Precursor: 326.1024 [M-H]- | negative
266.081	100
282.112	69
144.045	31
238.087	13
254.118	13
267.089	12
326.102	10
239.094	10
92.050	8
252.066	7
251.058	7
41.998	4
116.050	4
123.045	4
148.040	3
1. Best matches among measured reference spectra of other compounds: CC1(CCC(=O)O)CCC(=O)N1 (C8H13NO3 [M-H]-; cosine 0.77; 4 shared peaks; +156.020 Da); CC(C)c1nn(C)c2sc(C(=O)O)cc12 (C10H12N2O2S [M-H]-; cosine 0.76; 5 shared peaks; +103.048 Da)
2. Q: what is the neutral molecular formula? C18H17NO5
3. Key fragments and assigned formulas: 282.112 C17H16NO3-, 267.089 C16H13NO3-, 266.081 C16H12NO3-, 254.118 C16H16NO2-, 252.066 C15H10NO3-, 238.087 C15H12NO2-, 144.045 C9H6NO-, 92.050 C6H6N-
4. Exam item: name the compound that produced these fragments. tranilast
5. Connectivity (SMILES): COc1ccc(C=CC(=O)Nc2ccccc2C(=O)O)cc1OC
6. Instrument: Orbitrap ID-X
7. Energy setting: 30% (normalized)
